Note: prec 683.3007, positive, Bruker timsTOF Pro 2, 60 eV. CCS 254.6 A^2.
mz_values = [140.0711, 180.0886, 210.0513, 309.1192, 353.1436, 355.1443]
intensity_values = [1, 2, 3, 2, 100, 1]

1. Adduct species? [2M+Na]+
2. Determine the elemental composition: C16H21F3N2O2
3. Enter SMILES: CC1(C)CN(CC(F)(F)F)CCN1C(=O)Cc1ccc(O)cc1
4. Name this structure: 1-[2,2-dimethyl-4-(2,2,2-trifluoroethyl)piperazin-1-yl]-2-(4-hydroxyphenyl)ethan-1-one
